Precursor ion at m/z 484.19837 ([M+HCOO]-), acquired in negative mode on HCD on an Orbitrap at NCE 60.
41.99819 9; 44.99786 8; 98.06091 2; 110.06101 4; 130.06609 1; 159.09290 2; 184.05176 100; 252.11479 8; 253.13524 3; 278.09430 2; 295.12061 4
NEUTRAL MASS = 439.2008
FORMULA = C26H25N5O2
SMILES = c1(CCNC(=O)C2CCN(c3ncnc4c3oc3ccccc34)CC2)c[nH]c2ccccc12
